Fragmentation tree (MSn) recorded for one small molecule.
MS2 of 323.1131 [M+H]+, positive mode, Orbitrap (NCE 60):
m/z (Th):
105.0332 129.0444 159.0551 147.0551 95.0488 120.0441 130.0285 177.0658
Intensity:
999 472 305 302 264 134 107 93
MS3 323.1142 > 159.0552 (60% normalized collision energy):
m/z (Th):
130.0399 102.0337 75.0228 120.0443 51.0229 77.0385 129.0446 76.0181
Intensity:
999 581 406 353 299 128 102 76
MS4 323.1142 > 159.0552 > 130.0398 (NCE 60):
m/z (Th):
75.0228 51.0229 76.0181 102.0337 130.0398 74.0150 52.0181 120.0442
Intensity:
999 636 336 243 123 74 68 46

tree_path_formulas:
C17H15N4O3+ -(C8H8N2O2)-> C9H7N2O+
1. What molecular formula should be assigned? C17H14N4O3
2. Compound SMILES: O=C(Cn1cnc2ccccc2c1=O)NNC(=O)c1ccccc1
3. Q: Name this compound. N'-[2-(4-oxoquinazolin-3-yl)acetyl]benzohydrazide
